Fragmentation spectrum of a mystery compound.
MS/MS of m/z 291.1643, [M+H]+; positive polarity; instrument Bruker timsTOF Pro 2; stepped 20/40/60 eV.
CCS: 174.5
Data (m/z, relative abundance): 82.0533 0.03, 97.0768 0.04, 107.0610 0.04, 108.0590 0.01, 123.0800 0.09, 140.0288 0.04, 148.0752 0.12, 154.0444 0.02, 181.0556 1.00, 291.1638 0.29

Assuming [M+H]+, what neutral mass results? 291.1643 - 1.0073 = 290.1570 Da.
Considering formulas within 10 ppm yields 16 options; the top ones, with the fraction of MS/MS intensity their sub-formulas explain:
C15H22N4S +1.7 ppm, 100%
C14H24ClFN2O +3.1 ppm, 88%
C13H24FN2O2P +3.7 ppm, 91%
C12H20F2N4O2 +5.5 ppm, 91%
C14H26O4S +6.4 ppm, 92%
C15H22N4S was retained as the molecular formula: +1.7 ppm, RDBE 7, best fragment agreement.
Product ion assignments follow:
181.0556 C7H9N4S+, loss of C8H14
148.0752 C7H8N4+, loss of C8H15S
Fragment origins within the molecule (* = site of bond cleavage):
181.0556 *Sc1nnc2cc(C)nc(C)n12
148.0752 *c1nnc2cc(C)nc(C)n12
The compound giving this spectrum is 3-[(4,4-dimethylcyclohexyl)sulfanyl]-5,7-dimethyl-[1,2,4]triazolo[4,3-c]pyrimidine, C15H22N4S, SMILES S(c1nnc2cc(C)nc(C)n12)C1CCC(C)(C)CC1.
